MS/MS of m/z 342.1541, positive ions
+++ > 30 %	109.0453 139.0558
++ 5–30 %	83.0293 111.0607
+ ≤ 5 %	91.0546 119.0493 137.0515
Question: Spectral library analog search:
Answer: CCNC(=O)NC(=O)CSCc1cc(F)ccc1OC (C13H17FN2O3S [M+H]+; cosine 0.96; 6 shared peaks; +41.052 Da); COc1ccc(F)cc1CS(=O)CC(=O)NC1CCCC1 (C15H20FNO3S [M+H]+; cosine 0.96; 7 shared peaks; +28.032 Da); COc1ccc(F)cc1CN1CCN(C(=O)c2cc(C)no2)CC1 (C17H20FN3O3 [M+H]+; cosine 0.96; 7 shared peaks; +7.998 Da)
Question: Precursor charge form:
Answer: [M+H]+
Question: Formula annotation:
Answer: C17H24FNO3S
Question: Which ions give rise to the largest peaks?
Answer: 139.0558 C8H8FO+, 111.0607 C7H8F+, 109.0453 C7H6F+, 83.0293 C5H4F+
Question: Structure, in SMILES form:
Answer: C(NC(=O)CS(=O)Cc1cc(F)ccc1OC)C1CCCCC1
Question: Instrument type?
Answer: Bruker timsTOF Pro 2
Question: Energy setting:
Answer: 40 eV
Question: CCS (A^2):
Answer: 178.7
